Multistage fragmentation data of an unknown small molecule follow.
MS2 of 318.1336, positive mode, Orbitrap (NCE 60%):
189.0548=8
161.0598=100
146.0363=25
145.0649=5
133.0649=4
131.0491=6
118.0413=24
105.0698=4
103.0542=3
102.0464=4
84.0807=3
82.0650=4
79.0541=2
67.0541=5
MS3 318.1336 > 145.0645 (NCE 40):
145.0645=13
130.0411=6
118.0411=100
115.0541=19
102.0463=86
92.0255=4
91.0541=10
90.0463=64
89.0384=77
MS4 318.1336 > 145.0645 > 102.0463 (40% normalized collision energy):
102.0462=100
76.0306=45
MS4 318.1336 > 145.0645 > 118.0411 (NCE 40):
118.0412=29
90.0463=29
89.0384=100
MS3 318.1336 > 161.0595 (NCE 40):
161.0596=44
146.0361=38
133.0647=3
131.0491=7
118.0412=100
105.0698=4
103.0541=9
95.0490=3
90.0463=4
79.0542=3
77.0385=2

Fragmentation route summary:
C17H20NO5+ -(C7H11NO4)-> C10H9O+ -(C2H3O)-> C8H6+
C17H20NO5+ -(C7H11NO4)-> C10H9O+ -(C2H3)-> C8H6O+
C17H20NO5+ -(C7H11NO3)-> C10H9O2+
Adduct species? [M+H]+
Give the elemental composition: C17H19NO5
Predicted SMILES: COc1ccc2c(c1)C=C(C(=O)N1CCC(C(=O)O)CC1)CO2
